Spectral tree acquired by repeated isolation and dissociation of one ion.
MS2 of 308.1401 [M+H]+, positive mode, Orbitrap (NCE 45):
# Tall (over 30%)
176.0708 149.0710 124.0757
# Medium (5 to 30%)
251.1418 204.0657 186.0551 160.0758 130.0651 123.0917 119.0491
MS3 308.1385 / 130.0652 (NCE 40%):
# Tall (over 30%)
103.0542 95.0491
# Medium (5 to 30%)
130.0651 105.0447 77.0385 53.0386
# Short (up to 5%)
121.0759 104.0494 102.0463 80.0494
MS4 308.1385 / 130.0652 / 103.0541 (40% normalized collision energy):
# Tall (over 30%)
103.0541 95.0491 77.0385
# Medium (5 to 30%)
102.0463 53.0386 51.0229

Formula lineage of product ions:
C18H18N3O2+, minus C9H10N2O2 gives C9H8N+, minus CHN gives C8H7+
Deduce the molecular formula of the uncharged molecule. C18H17N3O2. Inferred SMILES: Cc1ccc(-c2ocnc2C(=O)Nc2cc(C)nc(C)c2)cc1.
